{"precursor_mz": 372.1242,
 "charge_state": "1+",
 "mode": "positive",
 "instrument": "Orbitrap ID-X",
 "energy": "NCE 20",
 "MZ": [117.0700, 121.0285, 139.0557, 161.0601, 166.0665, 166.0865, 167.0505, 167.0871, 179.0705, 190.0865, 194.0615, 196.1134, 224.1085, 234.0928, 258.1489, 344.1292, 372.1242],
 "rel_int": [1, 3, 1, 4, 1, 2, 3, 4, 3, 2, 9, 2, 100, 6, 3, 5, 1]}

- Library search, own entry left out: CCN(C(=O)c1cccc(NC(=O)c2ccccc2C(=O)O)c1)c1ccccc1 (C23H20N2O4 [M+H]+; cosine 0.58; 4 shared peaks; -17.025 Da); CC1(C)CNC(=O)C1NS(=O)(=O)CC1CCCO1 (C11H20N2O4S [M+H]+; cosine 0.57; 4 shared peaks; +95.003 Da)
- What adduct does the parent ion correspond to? [M+H]+
- Identify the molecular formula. C20H18FNO5
- Can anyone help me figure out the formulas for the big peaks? 344.1292 C19H19FNO4+; 234.0928 C13H13FNO2+; 224.1085 C12H15FNO2+; 194.0615 C10H9FNO2+; 167.0505 C9H8FO2+; 161.0601 C10H9O2+
- What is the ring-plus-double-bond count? 12
- Identify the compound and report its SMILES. CCC1Oc2ccccc2C(=O)N(CC(=O)c2cc(F)ccc2OC)C1=O
